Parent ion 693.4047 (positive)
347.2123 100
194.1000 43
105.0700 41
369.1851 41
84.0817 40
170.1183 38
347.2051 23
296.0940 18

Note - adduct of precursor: [2M+H]+. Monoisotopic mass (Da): 346.1980. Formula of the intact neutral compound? C16H25F3N4O. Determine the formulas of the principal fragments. 347.2051 C16H26F3N4O+, 84.0817 C5H10N+. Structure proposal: C1(c2cn[nH]c2)CCCCN1C(=O)NC(CC(C)(C)C)C(F)(F)F. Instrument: Bruker timsTOF Pro 2. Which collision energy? 60 eV. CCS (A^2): 252.5.
